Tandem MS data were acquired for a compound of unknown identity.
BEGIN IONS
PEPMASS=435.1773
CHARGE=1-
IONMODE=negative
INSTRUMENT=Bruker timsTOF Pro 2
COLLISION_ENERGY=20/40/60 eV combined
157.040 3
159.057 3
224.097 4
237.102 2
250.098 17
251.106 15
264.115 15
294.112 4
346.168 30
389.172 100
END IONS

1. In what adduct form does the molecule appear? [M+HCOO]-
2. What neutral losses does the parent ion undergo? CH2O2 (formic acid from the adduct) to 389.172
3. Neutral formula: C21H22N6O2
4. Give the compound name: 6-(4-{[(1-methyl-1H-imidazol-2-yl)methyl]amino}benzamido)-2,3-dihydro-1H-indole-1-carboxamide
5. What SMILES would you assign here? N(C(=O)c1ccc(NCc2nccn2C)cc1)c1ccc2c(c1)N(C(N)=O)CC2
